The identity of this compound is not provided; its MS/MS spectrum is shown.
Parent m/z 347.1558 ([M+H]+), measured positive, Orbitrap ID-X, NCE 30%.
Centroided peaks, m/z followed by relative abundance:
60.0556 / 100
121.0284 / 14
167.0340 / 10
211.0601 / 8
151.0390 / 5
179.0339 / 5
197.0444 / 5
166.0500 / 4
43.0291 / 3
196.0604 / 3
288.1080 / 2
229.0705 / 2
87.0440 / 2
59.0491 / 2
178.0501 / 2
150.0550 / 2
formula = C13H22N4O7
smiles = C(N)(N)=NC1C=C(C(=O)O)OC(C(OC)C(O)CO)C1NC(C)=O
name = Laninamivir
